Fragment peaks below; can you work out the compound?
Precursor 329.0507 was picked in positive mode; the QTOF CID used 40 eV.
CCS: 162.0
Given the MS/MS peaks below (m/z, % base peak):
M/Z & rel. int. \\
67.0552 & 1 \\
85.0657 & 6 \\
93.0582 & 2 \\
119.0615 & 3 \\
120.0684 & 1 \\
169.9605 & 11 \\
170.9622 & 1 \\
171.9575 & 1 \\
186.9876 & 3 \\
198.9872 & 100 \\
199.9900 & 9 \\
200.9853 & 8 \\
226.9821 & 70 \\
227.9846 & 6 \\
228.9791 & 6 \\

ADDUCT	[M+H]+
FORMULA	C13H17BrN2O3
SMILES	Cc1ccnc(NC(=O)COCC2CCCO2)c1Br
